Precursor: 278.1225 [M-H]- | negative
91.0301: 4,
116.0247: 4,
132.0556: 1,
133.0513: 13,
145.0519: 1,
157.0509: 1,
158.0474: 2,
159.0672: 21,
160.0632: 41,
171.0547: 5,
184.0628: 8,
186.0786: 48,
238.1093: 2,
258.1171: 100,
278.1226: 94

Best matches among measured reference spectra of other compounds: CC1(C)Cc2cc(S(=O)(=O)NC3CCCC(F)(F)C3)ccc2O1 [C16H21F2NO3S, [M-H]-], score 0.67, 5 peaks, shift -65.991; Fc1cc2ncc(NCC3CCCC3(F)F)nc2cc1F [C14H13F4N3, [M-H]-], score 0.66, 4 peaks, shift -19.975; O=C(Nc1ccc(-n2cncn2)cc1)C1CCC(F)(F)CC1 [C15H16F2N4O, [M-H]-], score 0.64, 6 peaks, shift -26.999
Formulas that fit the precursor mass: C8H21N7S2 (-0.7 ppm), C13H15F2N5 (+0.8 ppm), C10H16F3N5O (-3.3 ppm), C10H22ClN5S (+4.8 ppm), C15H18FNO3 (+9.7 ppm); 13 CHNOPSFCl formulas within 10 ppm
Which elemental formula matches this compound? C13H15F2N5
Ion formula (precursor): C13H14F2N5-
Which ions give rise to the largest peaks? 258.1171 C13H13FN5-, 186.0786 C9H8N5-, 184.0628 C9H6N5-, 160.0632 C7H6N5-, 159.0672 C8H7N4-
From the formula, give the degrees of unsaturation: 8
Structure, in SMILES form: Nc1ccc2c(NC3CCC(F)(F)CC3)ncnc2n1
MS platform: Bruker timsTOF Pro 2
Which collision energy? stepped 20/40/60 eV
Collision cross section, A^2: 163.6
